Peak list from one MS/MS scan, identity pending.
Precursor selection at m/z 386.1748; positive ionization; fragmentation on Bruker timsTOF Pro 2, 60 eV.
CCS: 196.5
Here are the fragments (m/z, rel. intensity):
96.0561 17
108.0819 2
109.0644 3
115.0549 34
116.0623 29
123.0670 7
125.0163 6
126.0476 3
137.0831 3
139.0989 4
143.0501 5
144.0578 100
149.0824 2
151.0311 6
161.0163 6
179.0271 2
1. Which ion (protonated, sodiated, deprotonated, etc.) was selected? [M+H]+
2. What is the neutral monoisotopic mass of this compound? 385.1669
3. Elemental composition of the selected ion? C20H25ClN5O+
4. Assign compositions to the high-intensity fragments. 116.0623 C9H8+; 115.0549 C9H7+; 96.0561 C4H6N3+
5. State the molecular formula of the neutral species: C20H24ClN5O
6. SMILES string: CN(Cc1nccc(N)n1)C1CCN(C(=O)C2CC2c2ccc(Cl)cc2)C1
